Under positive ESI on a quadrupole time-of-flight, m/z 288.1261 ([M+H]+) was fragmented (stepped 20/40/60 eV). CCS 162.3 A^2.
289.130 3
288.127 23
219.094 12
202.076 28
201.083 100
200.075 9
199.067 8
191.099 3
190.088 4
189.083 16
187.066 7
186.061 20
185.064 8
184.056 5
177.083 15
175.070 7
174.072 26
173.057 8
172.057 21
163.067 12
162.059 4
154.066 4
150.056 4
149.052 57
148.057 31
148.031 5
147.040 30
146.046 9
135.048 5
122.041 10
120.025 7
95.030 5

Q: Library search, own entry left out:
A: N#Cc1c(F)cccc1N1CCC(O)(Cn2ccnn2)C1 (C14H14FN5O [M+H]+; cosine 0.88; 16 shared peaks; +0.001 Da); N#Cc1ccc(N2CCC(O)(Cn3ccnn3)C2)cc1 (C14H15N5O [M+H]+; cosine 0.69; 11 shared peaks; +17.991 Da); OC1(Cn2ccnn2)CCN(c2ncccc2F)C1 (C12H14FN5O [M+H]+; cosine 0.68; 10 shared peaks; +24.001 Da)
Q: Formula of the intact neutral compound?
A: C14H14FN5O
Q: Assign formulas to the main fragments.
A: 201.083 C12H10FN2+, 174.072 C11H9FN+, 172.057 C11H7FN+, 149.052 C8H6FN2+, 148.057 C9H7FN+
Q: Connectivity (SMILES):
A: N#Cc1cc(F)ccc1N1CCC(O)(Cn2ccnn2)C1
